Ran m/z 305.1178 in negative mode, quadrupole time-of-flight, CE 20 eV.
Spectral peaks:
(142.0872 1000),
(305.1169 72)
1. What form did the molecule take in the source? [M-H]-
2. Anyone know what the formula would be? C12H22N2O5S
3. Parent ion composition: C12H21N2O5S-
4. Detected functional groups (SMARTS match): carboxylic acid; sulfone; urea; piperidine
5. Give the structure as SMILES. CC1CCN(C(=O)NCC(C)S(C)(=O)=O)CC1C(=O)O
